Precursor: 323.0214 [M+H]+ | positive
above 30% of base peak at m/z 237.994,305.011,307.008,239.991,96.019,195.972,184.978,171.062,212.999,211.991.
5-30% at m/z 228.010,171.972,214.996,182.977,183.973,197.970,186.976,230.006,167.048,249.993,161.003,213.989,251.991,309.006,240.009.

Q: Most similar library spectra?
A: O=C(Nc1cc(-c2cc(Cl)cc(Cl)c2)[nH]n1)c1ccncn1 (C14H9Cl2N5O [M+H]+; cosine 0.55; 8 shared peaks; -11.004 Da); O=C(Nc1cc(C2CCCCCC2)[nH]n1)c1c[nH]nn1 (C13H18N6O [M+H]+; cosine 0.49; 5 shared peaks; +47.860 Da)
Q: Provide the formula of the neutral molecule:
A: C12H8Cl2N6O
Q: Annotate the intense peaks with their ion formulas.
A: 305.011 C12H7Cl2N6+, 237.994 C10H6Cl2N3+, 96.019 C3H2N3O+
Q: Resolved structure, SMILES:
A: O=C(Nc1cc(-c2cc(Cl)cc(Cl)c2)[nH]n1)c1c[nH]nn1
Q: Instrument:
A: Bruker timsTOF Pro 2
Q: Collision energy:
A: 40 eV
Q: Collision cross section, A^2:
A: 177.6
